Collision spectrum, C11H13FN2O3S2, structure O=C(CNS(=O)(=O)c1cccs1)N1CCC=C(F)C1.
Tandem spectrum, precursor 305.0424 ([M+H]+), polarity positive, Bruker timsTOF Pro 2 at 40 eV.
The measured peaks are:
{80.050 = 9 = C5H6N+; 82.996 = 11 = C4H3S+; 85.045 = 20 = C5H6F+; 93.996 = 3 = CH4NO2S+; 98.041 = 7 = C5H5FN+; 98.990 = 31; 100.056 = 21 = C5H7FN+; 102.072 = 9 = C5H9FN+; 112.022 = 3; 121.007 = 27; 128.051 = 2 = C6H7FNO+; 146.957 = 100 = C4H3O2S2+; 149.002 = 7 = C3H5N2O3S+; 164.018 = 6; 175.984 = 3 = C5H6NO2S2+; 193.044 = 3 = C6H10FN2O2S+; 221.039 = 9 = C7H10FN2O3S+}
CCS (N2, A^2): 163.9
